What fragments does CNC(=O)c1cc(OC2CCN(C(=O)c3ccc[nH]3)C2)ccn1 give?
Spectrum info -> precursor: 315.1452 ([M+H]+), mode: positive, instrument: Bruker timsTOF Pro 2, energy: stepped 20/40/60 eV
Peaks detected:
mz,intensity,formula
70.067,26,C4H8N+
78.035,3,C5H4N+
94.030,83,C5H4NO+
96.045,11,C5H6NO+
108.045,8,C6H6NO+
122.025,10,C6H4NO2+
135.056,60,C7H7N2O+
153.067,100,C7H9N2O2+
163.088,65,C9H11N2O+
179.046,2,
222.125,41,C11H16N3O2+
248.103,3,C12H14N3O3+
315.146,36,C16H19N4O3+
